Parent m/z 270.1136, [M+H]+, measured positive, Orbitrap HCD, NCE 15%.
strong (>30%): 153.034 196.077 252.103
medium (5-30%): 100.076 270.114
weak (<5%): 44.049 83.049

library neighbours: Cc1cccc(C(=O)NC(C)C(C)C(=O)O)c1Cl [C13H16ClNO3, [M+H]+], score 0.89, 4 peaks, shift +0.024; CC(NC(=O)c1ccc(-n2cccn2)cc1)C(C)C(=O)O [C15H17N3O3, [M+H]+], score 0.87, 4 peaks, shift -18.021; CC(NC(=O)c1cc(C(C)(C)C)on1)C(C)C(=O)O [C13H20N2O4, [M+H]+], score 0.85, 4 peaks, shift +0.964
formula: C13H16FNO4
fragments: 252.103 C13H15FNO3+, 196.077 C10H11FNO2+, 153.034 C8H6FO2+, 100.076 C5H10NO+, 83.049 C5H7O+
neutral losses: H2O (water) to 252.103
smiles: COc1ccc(C(=O)NC(C)C(C)C(=O)O)c(F)c1
